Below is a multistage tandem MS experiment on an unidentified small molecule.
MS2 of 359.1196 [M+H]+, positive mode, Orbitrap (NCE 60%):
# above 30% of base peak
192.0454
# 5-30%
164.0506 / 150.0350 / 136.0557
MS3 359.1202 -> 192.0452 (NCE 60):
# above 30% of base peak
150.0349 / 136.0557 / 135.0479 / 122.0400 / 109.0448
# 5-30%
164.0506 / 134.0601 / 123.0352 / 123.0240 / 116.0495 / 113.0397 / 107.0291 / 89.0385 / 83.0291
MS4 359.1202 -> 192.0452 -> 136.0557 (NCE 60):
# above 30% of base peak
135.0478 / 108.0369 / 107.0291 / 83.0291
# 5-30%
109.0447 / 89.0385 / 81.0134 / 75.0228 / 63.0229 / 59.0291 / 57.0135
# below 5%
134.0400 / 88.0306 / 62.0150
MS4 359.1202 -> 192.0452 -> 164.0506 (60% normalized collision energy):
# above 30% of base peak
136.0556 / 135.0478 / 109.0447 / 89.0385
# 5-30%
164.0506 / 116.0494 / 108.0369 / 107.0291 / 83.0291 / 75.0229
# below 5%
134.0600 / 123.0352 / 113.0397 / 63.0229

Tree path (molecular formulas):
C19H17F2N2O3+ -(C9H10FNO)-> C10H7FNO2+ -(C2O2)-> C8H7FN+
C19H17F2N2O3+ -(C9H10FNO)-> C10H7FNO2+ -(CO)-> C9H7FNO+
So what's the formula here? C19H16F2N2O3. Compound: 7-fluoro-6-(6-fluoro-2,3,4,5-tetrahydro-1,4-benzoxazepine-4-carbonyl)-1,2,3,4-tetrahydroquinolin-2-one. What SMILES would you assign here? O=C1CCc2cc(C(=O)N3CCOc4cccc(F)c4C3)c(F)cc2N1.
